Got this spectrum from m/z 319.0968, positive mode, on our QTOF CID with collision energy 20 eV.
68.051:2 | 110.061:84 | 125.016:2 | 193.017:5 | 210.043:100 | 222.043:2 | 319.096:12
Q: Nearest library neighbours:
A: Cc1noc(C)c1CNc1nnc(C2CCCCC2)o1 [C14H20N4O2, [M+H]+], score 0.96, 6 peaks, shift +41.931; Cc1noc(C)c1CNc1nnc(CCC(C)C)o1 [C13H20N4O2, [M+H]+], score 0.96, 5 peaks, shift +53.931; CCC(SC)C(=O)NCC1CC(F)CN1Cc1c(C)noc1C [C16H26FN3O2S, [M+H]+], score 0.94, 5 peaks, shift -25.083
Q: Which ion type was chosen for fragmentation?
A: [M+H]+
Q: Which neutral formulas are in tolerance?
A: C13H14N6O2S (-1.2 ppm), C15H15ClN4O2 (+3.7 ppm), C10H20F2N2O3S2 (+3.7 ppm), C10H15ClF4N4O (+7.8 ppm), C12H16ClF5N2 (-8.5 ppm); 74 CHNOPSFCl formulas within 10 ppm
Q: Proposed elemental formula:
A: C15H15ClN4O2
Q: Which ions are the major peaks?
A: 210.043 C9H9ClN3O+, 193.017 C9H6ClN2O+, 110.061 C6H8NO+
Q: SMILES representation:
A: c1cccc(Cc2nnc(NCc3c(C)noc3C)o2)c1Cl
Q: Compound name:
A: 5-[(2-chlorophenyl)methyl]-N-[(3,5-dimethyl-1,2-oxazol-4-yl)methyl]-1,3,4-oxadiazol-2-amine
